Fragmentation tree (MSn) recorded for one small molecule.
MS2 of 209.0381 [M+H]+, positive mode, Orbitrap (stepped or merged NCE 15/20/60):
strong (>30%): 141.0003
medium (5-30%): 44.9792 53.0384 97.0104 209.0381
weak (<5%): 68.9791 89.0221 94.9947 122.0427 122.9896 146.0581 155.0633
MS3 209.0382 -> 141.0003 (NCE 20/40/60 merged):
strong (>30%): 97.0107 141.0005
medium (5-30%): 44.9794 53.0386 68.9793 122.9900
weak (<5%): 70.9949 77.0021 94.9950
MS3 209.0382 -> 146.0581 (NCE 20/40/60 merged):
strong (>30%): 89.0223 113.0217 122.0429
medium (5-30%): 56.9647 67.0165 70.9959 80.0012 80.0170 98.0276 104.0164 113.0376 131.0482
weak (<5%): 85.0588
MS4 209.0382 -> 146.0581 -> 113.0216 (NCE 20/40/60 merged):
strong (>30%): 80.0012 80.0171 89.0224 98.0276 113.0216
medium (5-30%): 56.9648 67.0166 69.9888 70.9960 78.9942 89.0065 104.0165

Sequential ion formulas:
C9H9N2O2S+ -(C3H4N2)-> C6H5O2S+
FORMULA: C9H8N2O2S
SMILES: O=C(O)c1cc(Cn2cccn2)cs1
